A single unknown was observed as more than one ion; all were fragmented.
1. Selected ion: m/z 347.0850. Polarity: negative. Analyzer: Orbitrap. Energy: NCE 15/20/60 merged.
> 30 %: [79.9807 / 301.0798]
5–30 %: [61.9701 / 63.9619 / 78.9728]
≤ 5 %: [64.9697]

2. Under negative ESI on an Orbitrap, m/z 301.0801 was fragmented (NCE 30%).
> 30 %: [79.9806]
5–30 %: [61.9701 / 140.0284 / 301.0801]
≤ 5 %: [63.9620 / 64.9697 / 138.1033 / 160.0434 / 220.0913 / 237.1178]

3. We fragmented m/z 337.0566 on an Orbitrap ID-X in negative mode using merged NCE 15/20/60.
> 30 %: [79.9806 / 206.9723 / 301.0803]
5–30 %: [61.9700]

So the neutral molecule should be 302.0868 from 347.0850 as [M+HCOO]-, 302.0874 from 301.0801 as [M-H]-, 302.0872 from 337.0566 as [M+Cl]-.
FORMULA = C11H18N4O2S2
FRAGMENTS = from the [M+Cl]- precursor, 301.0803 C11H17N4O2S2-; 79.9806 H2NO2S-; 61.9700 NOS-
SMILES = NS(=O)(=O)CC1CCCN(c2nc(C3CC3)ns2)C1
